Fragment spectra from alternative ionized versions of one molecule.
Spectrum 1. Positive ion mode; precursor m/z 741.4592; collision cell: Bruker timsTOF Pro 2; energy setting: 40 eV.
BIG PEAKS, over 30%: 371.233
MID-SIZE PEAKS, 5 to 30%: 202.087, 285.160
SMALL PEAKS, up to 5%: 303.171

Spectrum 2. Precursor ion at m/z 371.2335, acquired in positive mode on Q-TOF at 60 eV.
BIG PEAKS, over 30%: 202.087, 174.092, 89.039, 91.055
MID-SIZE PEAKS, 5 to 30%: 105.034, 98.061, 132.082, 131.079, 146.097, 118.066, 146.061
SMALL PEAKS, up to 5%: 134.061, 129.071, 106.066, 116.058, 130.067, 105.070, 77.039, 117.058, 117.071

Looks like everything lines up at 370.2260 from 741.4592 as [2M+H]+; 370.2262 from 371.2335 as [M+H]+ neutral.
- So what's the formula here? C22H30N2O3
- What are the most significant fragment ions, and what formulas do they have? from the [2M+H]+ precursor, 371.233 C22H31N2O3+, 303.171 C17H23N2O3+, 285.160 C17H21N2O2+, 202.087 C12H12NO2+
- Suggested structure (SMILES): C1(OC2CCCC2)CCN(C(=O)c2ccc(CN3CCCC3=O)cc2)CC1
